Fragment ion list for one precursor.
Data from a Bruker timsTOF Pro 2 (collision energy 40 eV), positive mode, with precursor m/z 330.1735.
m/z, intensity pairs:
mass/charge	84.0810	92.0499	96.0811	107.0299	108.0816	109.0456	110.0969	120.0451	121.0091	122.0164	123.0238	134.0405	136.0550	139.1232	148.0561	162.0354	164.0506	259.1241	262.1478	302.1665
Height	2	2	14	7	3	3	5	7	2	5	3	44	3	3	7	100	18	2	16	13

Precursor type [M+H]+; M(neutral) = 330.1735 - 1.0073 = 329.1662 Da.
There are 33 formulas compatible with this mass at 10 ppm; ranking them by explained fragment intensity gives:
C17H20FN5O +3.1 ppm, 100%
C10H28N5O3PS +3.6 ppm, 88%
C20H19N5 +6.6 ppm, 72%
C14H21F2N5O2 -0.3 ppm, 60%
No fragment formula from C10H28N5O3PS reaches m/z 107.0299, yet C17H20FN5O explains it as C7H4F+.
Looks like C17H20FN5O is the answer: fragments fit, +3.1 ppm, RDBE 10.
Taking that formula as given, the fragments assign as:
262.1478 C13H17FN5+, loss of C4H4O
164.0506 C9H7FNO+, loss of C8H14N4
162.0354 C9H5FNO+, loss of C8H16N4
134.0405 C8H5FN+, loss of C9H16N4O
96.0811 C6H10N+, loss of C11H11FN4O
Thus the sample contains rac-1-{3-[(3aR,6aS)-3a,5-dimethyl-octahydropyrrolo[3,4-c]pyrrole-2-carbonyl]-4-fluorophenyl}-1H-1,2,3-triazole (C17H20FN5O), drawn as CN1CC2CN(C(=O)c3cc(-n4ccnn4)ccc3F)CC2(C)C1.
